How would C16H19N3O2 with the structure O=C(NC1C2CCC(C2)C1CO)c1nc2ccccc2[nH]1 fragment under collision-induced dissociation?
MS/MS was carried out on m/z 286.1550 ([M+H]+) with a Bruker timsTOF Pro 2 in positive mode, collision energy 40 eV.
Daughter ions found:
**dominant (> 30 %)** 145.0401 [C8H5N2O+], 79.0544 [C6H7+], 162.0669 [C8H8N3O+]
**intermediate (5–30 %)** 119.0606 [C7H7N2+], 124.1124 [C8H14N+], 81.0700 [C6H9+], 77.0392 [C6H5+], 107.0858 [C8H11+], 91.0548 [C7H7+], 117.0451 [C7H5N2+]
**minor (≤ 5 %)** 163.0507, 105.0706 [C8H9+], 144.0563 [C8H6N3+], 90.0342, 83.0495 [C5H7O+]
CCS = 169.1
